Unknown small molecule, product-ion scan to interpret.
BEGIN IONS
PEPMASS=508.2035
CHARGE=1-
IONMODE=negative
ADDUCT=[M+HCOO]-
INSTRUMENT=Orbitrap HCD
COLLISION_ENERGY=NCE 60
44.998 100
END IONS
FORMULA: C22H30FN5O3S
SMILES: Cc1nn(-c2ccc(F)cc2)c(C)c1S(=O)(=O)N1CCC(C(=O)N2CCN(C)CC2)CC1
NAME: 1-(1-{[1-(4-FLUOROPHENYL)-3,5-DIMETHYL-1H-PYRAZOL-4-YL]SULFONYL}PIPERIDINE-4-CARBONYL)-4-METHYLPIPERAZINE
